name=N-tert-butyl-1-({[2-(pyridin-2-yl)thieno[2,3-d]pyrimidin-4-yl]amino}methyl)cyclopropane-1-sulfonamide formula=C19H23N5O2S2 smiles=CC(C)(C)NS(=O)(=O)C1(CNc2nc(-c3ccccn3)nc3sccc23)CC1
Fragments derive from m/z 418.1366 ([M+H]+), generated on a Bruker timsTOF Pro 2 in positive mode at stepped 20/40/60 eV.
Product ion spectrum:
(418.1375, 100)
(362.0745, 92)
(212.0285, 25)
(229.0548, 24)
(281.0861, 18)
(241.0551, 13)
(364.0717, 11)
(228.0478, 7)
(264.0592, 5)
(124.0096, 4)
(265.0633, 4)
(105.0451, 3)
